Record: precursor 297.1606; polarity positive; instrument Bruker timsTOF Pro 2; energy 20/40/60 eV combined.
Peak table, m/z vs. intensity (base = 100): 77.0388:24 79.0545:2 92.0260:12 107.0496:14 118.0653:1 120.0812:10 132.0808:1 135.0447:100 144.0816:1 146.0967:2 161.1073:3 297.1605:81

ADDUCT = [M+H]+
FORMULA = C18H20N2O2
SMILES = COc1ccc(C(=O)N2CCC(c3ccncc3)CC2)cc1
